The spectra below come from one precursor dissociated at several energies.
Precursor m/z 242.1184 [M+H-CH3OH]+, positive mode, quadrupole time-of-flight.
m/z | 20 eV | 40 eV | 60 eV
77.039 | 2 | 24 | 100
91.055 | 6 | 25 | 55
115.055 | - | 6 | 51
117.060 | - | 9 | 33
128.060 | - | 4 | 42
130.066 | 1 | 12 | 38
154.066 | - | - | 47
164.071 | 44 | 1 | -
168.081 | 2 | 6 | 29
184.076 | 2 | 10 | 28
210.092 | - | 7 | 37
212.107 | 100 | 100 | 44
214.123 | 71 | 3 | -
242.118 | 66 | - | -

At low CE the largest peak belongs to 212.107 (C14H14NO+); by high CE, 77.039 (C6H5+) is largest.
Fragments	214.123 C14H16NO+; 212.107 C14H14NO+; 210.092 C14H12NO+; 184.076 C12H10NO+; 168.081 C12H10N+; 154.066 C11H8N+; 130.066 C9H8N+; 115.055 C9H7+
Formula	C16H19NO3
Name	3-{[3-(methoxymethyl)phenoxy]methyl}-4,5,6,7-tetrahydro-1,2-benzoxazole
Smiles	C1CCCc2c(COc3cccc(COC)c3)noc21
